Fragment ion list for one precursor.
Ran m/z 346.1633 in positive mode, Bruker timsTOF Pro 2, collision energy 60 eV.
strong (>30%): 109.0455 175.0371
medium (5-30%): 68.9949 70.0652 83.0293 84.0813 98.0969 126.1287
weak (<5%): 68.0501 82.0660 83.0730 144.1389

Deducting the [M+H]+ adduct from the precursor gives 346.1633 - 1.0073 = 345.1560 Da.
Accurate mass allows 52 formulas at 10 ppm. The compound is C17H22F3NO3 (+2.4 ppm, 6 rings plus double bonds).
Fragment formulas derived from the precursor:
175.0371 C8H6F3O+, loss of C9H17NO2
126.1287 C8H16N+, loss of C9H7F3O3
98.0969 C6H12N+, loss of C11H11F3O3
84.0813 C5H10N+, loss of C12H13F3O3
83.0730 C5H9N+, loss of C12H14F3O3
70.0652 C4H8N+, loss of C13H15F3O3; pyrrolinium (proline/pyrrolidine immonium)
68.9949 CF3+, loss of C16H23NO3
Fragments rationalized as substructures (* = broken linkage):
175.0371 *Cc1cccc(OC(F)(F)F)c1
126.1287 *CC1(CCC)CCN(*)C1
68.9949 *C(F)(F)F
What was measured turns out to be CCCC1(CO)CCN(C(=O)Cc2cccc(OC(F)(F)F)c2)C1, i.e. C17H22F3NO3.
